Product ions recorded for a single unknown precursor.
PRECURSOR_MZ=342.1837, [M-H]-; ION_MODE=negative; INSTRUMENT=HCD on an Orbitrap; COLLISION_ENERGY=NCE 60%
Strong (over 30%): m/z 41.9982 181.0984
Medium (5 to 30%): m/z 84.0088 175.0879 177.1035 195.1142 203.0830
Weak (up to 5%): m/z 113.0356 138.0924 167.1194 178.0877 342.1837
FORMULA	C19H25N3O3
SMILES	Cc1ccc(CNC(=O)CN2C(=O)NC3(CCCCC3C)C2=O)cc1
